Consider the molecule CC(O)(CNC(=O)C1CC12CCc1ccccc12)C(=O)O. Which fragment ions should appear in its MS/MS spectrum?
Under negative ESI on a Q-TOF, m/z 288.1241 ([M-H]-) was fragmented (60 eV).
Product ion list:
- major, over 30%: 115.0548 / 130.0658
- moderate, 5 to 30%: 77.0388 / 91.0548 / 141.0709 / 158.0588
- minor, up to 5%: 72.0435 / 96.0462 / 100.0398 / 103.0562 / 108.0448 / 114.0567 / 143.0844 / 158.0640 / 186.0894
CCS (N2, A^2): 178.9
